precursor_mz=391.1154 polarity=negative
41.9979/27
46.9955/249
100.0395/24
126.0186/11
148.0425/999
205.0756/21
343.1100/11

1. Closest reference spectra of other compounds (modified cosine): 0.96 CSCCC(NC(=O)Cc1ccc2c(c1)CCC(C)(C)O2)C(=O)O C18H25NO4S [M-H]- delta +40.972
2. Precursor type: [M-H]-
3. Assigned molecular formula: C19H24N2O3S2
4. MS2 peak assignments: 46.9955 CH3S-
5. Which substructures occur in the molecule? carboxylic acid; amide; thioether; benzene ring; thiazole
6. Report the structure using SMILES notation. CSCCC(NC(=O)Cc1csc(-c2ccc(C(C)C)cc2)n1)C(=O)O
7. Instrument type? Orbitrap ID-X
8. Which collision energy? NCE 30%
